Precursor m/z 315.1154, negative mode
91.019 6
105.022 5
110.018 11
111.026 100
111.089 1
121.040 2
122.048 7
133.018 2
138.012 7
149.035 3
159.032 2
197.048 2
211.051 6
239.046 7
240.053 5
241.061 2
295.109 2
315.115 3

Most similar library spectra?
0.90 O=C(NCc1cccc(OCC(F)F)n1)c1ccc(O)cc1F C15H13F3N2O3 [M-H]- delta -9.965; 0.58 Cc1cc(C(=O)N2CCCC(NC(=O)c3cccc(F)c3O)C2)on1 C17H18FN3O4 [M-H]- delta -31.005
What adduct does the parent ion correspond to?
[M-H]-
Molecular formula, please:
C17H17FN2O3
Which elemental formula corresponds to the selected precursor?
C17H16FN2O3-
Suggested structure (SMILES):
O=C(NCc1ccnc(OCC2CC2)c1)c1ccc(O)cc1F
Instrument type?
Bruker timsTOF Pro 2
Energy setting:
40 eV
CCS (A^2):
186.3
